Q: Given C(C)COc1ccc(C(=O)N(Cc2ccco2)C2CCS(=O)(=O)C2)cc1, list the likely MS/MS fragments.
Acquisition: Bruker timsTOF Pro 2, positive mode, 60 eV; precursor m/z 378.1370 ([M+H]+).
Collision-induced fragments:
81.034 100 C5H5O+
93.034 11 C6H5O+
121.029 62 C7H5O2+
Collision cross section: 191.8
